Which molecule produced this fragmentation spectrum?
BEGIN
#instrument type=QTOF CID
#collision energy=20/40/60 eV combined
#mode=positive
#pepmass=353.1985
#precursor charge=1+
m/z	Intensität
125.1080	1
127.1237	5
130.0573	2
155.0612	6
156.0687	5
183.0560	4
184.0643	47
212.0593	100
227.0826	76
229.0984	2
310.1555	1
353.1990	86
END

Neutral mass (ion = [M+H]+): 353.1985 - 1.0073 = 352.1912 Da.
Even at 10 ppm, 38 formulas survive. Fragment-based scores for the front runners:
C13H24N10S +1.7 ppm, 78%
C20H24N4O2 +3.7 ppm, 99%
C17H28ClF3N2 +5.4 ppm, 74%
C15H25ClN8 +6.1 ppm, 57%
Taking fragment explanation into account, C20H24N4O2 ranks highest (+3.7 ppm; RDBE 11).
Proposed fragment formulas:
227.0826 C13H11N2O2+, loss of C7H14N2
212.0593 C12H8N2O2+, loss of C8H17N2
184.0643 C11H8N2O+, loss of C9H17N2O
183.0560 C11H7N2O+, loss of C9H18N2O
156.0687 C10H8N2+, loss of C10H17N2O2
155.0612 C10H7N2+, loss of C10H18N2O2
127.1237 C7H15N2+, loss of C13H10N2O2
Fragment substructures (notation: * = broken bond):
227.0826 *C(=O)c1cccnc1Nc1ccccc1OC
212.0593 *Oc1ccccc1Nc1ncccc1C(*)=O
184.0643 *Oc1ccccc1Nc1ncccc1*
183.0560 *Oc1ccccc1Nc1ncccc1*
Hit: N-(2-methoxyphenyl)-3-{octahydropyrrolo[1,2-a]pyrazine-2-carbonyl}pyridin-2-amine, C20H24N4O2, COc1ccccc1Nc1ncccc1C(=O)N1CCN2CCCC2C1
Note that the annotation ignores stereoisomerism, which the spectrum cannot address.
